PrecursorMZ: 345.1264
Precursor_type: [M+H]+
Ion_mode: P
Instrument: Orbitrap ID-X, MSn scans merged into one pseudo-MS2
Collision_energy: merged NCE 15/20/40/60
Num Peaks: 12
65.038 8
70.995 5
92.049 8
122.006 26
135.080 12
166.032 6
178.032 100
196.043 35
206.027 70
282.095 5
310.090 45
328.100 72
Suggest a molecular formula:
C18H20N2O3S
Tentative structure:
Cc1cc(C)cc(OCC(=O)Nc2sc3c(c2C(N)=O)CCC3)c1
